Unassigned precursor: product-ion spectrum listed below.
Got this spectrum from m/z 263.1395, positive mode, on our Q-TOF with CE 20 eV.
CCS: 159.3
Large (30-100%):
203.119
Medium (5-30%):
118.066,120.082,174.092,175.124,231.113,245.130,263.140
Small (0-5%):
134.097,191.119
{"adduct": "[M+H]+", "formula": "C14H18N2O3", "smiles": "COCC(=O)NC1CC(C)N(c2ccccc2)C1=O"}
